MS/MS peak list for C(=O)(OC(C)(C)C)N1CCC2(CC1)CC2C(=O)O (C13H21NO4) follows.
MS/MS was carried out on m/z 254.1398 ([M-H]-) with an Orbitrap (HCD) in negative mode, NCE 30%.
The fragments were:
{"ions": [[73.0652,6],[154.0864,100],[180.0657,14],[254.1388,76]]}
